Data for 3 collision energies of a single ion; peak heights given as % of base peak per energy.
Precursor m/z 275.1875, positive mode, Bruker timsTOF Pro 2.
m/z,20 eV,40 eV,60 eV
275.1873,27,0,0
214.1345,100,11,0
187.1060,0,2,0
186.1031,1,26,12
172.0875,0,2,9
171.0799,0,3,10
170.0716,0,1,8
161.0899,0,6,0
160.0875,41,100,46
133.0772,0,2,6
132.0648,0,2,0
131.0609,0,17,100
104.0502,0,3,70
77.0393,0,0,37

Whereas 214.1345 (C13H16N3+) is the most intense fragment under gentle conditions, 131.0609 (C8H7N2+) prevails under harsh ones.
adduct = [M+H]+
fragments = 214.1345 C13H16N3+, 186.1031 C11H12N3+, 160.0875 C9H10N3+, 131.0609 C8H7N2+, 104.0502 C7H6N+
formula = C15H22N4O
name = 4-{4-[(2-hydroxyethyl)amino]piperidin-1-yl}-2,6-dimethylpyridine-3-carbonitrile
smiles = Cc1cc(N2CCC(NCCO)CC2)c(C#N)c(C)n1
